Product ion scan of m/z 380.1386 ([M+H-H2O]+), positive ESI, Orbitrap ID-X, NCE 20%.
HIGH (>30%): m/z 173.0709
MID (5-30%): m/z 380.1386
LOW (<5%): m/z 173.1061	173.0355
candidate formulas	C24H19N3O3 (-1.9 ppm), C11H23F4N5O4S (+3.0 ppm), C18H24ClF4NO2 (-3.2 ppm), C16H26ClF2N3O2S (+4.2 ppm), C22H18F3N3O (+4.3 ppm); 64 CHNOPSFCl formulas within 5 ppm
formula	C24H19N3O3
precursor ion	C24H18N3O2+
smiles	Cn1nc(CNC(=O)c2ccccc2C(=O)c2ccccc2)c2ccccc2c1=O
